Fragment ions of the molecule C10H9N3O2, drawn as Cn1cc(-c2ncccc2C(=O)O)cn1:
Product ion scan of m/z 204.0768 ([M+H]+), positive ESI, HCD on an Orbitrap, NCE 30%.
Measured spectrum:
tall [above 30% of base peak]: 186.0662 [C10H8N3O+]
medium [5-30%]: 204.0768 [C10H10N3O2+]	159.0552	176.0819 [C9H10N3O+]	158.0712 [C9H8N3+]	173.0346 [C9H5N2O2+]	145.0396	177.0660
short [below 5%]: 135.0552	163.0502	131.0602
